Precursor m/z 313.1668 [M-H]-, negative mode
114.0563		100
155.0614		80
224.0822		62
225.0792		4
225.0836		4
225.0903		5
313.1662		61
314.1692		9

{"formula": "C17H22N4O2", "fragments": "225.0792 C12H9N4O-; 224.0822 C13H10N3O-; 155.0614 C10H7N2-; 114.0563 C5H8NO2-", "groups": "alcohol, urea, benzene ring, pyrimidine", "name": "3-(2-hydroxy-2-methylpropyl)-1-{1-[4-(pyrimidin-5-yl)phenyl]ethyl}urea", "smiles": "CC(NC(=O)NCC(C)(C)O)c1ccc(-c2cncnc2)cc1", "instrument": "Bruker timsTOF Pro 2", "collision_energy": "20/40 eV combined", "ccs": "183.7"}
